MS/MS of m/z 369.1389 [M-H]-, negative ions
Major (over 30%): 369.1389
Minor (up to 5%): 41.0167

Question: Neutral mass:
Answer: 370.1463
Question: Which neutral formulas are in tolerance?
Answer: C19H22N4O2S (-0.5 ppm), C11H24ClFN8OS (-1.2 ppm), C8H22ClF3N8O3 (+1.7 ppm), C12H25ClFN6O2P (+3.4 ppm), C11H21ClF2N8O2 (+4.8 ppm); 44 CHNOPSFCl formulas within 5 ppm
Question: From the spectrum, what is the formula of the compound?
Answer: C19H22N4O2S
Question: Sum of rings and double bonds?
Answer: 11
Question: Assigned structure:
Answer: Cc1ccccc1N1CCN(CC2=NS(=O)(=O)c3ccccc3N2)CC1
Question: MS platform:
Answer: Orbitrap ID-X
Question: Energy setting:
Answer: NCE 20
